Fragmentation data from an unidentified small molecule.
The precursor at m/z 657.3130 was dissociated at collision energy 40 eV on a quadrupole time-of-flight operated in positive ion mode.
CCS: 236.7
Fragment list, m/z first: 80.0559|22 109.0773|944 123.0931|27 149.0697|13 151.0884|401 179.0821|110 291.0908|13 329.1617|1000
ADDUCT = [2M+H]+
NEUTRAL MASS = 328.1535
PRECURSOR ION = C34H41N8O6+
FRAGMENTS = 329.1617 C17H21N4O3+, 179.0821 C9H11N2O2+, 109.0773 C6H9N2+
FORMULA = C17H20N4O3
RDBE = 10
GROUPS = methoxy, benzene ring, pyrazole
SMILES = COc1ccc(-c2noc(CCc3c(C)n[nH]c3C)n2)cc1OC
